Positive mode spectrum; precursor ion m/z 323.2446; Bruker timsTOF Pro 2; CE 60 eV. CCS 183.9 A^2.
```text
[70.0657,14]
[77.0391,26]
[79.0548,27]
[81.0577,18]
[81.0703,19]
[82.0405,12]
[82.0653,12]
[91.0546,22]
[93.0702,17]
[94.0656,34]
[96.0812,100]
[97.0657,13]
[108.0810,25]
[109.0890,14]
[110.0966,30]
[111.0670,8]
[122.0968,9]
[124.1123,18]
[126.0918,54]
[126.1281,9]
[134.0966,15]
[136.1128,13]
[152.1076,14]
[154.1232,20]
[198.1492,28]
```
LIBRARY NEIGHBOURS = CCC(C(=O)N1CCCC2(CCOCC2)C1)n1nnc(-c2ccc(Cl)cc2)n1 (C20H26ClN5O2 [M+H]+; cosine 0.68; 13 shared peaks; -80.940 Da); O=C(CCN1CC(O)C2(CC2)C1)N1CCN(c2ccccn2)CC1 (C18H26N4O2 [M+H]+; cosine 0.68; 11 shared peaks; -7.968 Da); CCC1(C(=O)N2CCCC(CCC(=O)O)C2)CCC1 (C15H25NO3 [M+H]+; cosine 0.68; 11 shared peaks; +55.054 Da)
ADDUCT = [M+H]+
FORMULA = C17H30N4O2
PRECURSOR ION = C17H31N4O2+
GROUPS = alcohol; tertiary amine; piperidine
SMILES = CCOC1CC(O)C12CCN(Cc1ncnn1C(C)(C)C)CC2
NAME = 7-[(1-tert-butyl-1H-1,2,4-triazol-5-yl)methyl]-3-ethoxy-7-azaspiro[3.5]nonan-1-ol
